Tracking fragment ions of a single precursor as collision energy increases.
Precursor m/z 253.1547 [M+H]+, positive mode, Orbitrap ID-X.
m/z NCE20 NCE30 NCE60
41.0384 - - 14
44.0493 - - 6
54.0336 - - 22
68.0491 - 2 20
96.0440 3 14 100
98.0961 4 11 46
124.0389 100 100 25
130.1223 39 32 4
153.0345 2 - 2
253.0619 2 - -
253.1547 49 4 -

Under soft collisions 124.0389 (C6H6NO2+) leads; under hard collisions 96.0440 (C5H6NO+) leads.
- Product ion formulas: 130.1223 C7H16NO+, 124.0389 C6H6NO2+, 98.0961 C6H12N+, 96.0440 C5H6NO+, 68.0491 C4H6N+, 54.0336 C3H4N+, 41.0384 C3H5+
- Molecular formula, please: C13H20N2O3
- Please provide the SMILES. COCC1CCN(C(=O)CCc2ccon2)CC1
